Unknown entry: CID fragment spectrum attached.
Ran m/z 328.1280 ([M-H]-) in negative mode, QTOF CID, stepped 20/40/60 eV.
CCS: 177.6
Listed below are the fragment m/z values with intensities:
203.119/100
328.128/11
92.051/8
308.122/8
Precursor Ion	C15H17F3N3O2-
Fragments	308.122 C15H16F2N3O2-, 203.119 C12H15N2O-, 92.051 C6H6N-
Formula	C15H18F3N3O2
Rdbe	7
Groups	amide; imide; aniline nitrogen; urea; benzene ring; trifluoromethyl
Smiles	O=C(CN(CC1CC1)c1ccccc1)NC(=O)NCC(F)(F)F
Name	1-{2-[(cyclopropylmethyl)(phenyl)amino]acetyl}-3-(2,2,2-trifluoroethyl)urea
